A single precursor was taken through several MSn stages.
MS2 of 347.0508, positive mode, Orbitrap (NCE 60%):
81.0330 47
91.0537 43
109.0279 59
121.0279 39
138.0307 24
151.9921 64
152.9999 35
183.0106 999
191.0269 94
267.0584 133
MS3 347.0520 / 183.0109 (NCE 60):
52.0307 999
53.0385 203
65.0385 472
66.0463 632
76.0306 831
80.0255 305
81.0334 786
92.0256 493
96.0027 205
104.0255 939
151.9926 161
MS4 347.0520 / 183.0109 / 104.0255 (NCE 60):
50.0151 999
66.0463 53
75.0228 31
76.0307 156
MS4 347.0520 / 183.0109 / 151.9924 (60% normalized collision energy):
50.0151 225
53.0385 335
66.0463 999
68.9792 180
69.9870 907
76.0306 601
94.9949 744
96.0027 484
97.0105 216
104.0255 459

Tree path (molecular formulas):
C16H15N2O3S2+, minus C8H8N2S gives C8H7O3S+, minus CH3O2S gives C7H4O+
C16H15N2O3S2+, minus C8H8N2S gives C8H7O3S+, minus CH3O gives C7H4O2S+
Q: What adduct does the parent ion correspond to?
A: [M+H]+
Q: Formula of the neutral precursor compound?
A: C16H14N2O3S2
Q: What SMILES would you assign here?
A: Cc1nc2cc(NC(=O)c3ccccc3S(C)(=O)=O)ccc2s1
